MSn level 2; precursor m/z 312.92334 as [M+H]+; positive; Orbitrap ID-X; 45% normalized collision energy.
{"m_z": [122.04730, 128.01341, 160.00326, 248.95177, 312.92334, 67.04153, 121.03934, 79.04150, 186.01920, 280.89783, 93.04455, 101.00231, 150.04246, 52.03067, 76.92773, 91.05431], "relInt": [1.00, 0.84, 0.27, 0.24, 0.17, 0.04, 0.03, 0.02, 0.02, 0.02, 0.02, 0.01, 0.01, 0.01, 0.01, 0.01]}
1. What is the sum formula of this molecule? C7H6ClIN2O2
2. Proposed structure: c1(N)cc(C(=O)OC)c(I)c(Cl)n1
